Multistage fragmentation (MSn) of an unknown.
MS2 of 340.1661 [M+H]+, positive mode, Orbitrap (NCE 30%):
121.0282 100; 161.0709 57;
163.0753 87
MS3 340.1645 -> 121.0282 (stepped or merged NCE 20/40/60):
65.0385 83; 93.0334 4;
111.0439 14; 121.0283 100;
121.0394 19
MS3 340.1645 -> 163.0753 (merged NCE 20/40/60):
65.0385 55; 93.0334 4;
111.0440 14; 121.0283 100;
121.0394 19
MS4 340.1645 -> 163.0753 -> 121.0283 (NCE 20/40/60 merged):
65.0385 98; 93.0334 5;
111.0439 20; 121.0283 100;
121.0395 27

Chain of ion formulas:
C19H22N3O3+ -(C12H17N3O)-> C7H5O2+
C19H22N3O3+ -(C9H11N3O)-> C10H11O2+ -(C3H6)-> C7H5O2+
1. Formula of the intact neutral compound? C19H21N3O3
2. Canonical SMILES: CC(C)Oc1ccc(C(=O)NCc2cc(-c3ccco3)n(C)n2)cc1
